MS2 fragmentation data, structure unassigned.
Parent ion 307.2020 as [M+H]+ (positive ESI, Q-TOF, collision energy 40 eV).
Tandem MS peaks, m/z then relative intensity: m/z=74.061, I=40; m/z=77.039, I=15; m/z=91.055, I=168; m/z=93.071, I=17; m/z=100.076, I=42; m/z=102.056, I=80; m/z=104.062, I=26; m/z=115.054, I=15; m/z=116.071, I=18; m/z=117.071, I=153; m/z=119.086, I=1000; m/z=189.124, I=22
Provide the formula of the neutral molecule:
C17H26N2O3
Can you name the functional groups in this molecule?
carboxylic acid; tertiary amine; benzene ring; morpholine
Annotation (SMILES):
Cc1cccc(C(C)N2CCOC(CN(C)CC(=O)O)C2)c1
